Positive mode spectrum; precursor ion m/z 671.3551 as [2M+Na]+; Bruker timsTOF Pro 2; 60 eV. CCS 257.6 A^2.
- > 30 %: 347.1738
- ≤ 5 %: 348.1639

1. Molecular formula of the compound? C20H24N2O2
2. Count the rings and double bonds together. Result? 10
